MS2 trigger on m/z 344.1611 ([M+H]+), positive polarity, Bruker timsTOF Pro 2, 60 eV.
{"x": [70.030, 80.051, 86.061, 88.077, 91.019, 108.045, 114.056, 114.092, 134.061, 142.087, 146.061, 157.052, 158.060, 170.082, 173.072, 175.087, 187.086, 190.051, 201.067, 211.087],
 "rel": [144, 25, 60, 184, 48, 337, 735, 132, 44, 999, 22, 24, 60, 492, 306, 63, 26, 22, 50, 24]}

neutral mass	343.1532
precursor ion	C18H22N3O4+
fragments	173.072 C10H9N2O+; 170.082 C8H12NO3+; 142.087 C7H12NO2+; 114.056 C5H8NO2+; 108.045 C6H6NO+
formula	C18H21N3O4
rdbe	10
groups	amide, benzene ring, morpholine
smiles	O=C(CCC(=O)N1CCOCC1)Nc1ccc2oc(C3CC3)nc2c1
